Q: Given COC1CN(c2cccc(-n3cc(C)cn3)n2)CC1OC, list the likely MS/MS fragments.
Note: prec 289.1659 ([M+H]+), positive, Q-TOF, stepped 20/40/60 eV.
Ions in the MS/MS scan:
89.0391(43) 106.0543(40) 116.0498(143) 131.0619(44) 132.0677(69) 142.0531(94) 143.0600(225) 154.0656(37) 158.0720(49) 159.0780(66) 182.0835(134) 187.1018(40) 199.0983(122) 225.1138(336) 257.1401(124) 289.1665(1000)
